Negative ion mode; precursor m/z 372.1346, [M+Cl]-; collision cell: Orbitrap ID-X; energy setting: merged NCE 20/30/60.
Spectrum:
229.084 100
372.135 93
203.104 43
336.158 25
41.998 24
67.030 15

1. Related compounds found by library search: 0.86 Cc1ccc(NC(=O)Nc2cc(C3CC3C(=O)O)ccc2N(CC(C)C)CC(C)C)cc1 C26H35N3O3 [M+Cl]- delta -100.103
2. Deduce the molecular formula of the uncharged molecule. C17H19N7O
3. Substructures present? urea, benzene ring, pyrazole
4. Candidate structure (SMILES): Cc1ccc(NC(=O)NCCNc2ccc(-n3cccn3)nn2)cc1
5. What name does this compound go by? 1-(2-((6-(1H-pyrazol-1-yl)pyridazin-3-yl)amino)ethyl)-3-(p-tolyl)urea
